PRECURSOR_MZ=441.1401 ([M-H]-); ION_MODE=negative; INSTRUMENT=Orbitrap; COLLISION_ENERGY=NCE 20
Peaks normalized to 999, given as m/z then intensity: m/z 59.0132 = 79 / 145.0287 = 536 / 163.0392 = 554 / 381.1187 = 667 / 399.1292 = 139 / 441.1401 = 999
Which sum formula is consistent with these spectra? C20H26O11. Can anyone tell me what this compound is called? Regaloside B. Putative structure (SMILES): CC(=O)OCC(COC(=O)C=Cc1ccc(O)cc1)OC1OC(CO)C(O)C(O)C1O.
